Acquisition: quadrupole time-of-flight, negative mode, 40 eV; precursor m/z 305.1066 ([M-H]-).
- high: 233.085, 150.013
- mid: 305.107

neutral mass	306.1150
candidate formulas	C14H18N4O2S (-3.8 ppm), C12H17F3N4S (+4.2 ppm), C11H21F3O4S (+8.5 ppm); 46 CHNOPSFCl formulas within 10 ppm
formula	C14H18N4O2S
fragments	150.013 C6H4N3S-
smiles	CCOC(=O)N1CCC(Nc2ncnc3ccsc23)CC1
